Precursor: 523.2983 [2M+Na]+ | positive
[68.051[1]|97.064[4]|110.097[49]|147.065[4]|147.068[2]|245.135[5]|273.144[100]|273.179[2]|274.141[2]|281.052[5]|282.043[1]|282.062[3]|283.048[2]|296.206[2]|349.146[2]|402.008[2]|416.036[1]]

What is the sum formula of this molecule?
C11H18N6O
State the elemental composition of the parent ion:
C22H36N12NaO2+
Putative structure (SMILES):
CCCN(CC(C)(C)O)c1ccc2nnnn2n1
Known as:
2-methyl-1-[propyl({[1,2,3,4]tetrazolo[1,5-b]pyridazin-6-yl})amino]propan-2-ol
Which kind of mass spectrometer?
Bruker timsTOF Pro 2
Which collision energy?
40 eV
CCS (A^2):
221.1
